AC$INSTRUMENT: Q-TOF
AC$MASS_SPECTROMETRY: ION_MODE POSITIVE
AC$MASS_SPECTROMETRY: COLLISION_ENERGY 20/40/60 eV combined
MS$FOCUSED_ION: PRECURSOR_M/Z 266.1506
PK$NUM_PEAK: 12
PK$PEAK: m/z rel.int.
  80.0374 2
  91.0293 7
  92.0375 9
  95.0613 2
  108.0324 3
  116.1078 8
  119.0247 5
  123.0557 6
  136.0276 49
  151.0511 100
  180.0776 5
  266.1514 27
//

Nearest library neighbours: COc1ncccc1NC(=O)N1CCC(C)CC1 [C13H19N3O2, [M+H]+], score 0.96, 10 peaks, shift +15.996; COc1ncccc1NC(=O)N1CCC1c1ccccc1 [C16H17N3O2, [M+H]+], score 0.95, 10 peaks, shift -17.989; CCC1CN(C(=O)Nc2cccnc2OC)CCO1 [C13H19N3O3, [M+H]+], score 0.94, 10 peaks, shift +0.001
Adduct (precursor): [M+H]+
Top-ranked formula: C13H19N3O3
Elemental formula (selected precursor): C13H20N3O3+
If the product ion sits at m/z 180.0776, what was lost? C5H10O
Canonical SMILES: COc1ncccc1NC(=O)N1CC(C(C)(C)O)C1
